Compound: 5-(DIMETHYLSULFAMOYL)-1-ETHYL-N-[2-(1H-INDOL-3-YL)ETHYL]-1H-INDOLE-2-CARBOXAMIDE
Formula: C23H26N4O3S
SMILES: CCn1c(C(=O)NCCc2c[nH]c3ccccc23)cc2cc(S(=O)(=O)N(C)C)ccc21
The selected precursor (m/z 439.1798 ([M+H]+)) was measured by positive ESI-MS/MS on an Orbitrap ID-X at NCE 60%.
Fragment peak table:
130.065; 5 C9H8N+ | 143.073; 100 C10H9N+ | 144.081; 33 C10H10N+ | 154.065; 13 C11H8N+ | 188.071; 17 | 243.092; 5 | 245.108; 5 | 258.115; 9 | 271.123; 5 | 273.139; 8 | 279.080; 11 C13H15N2O3S+ | 301.134; 7 C20H17N2O+
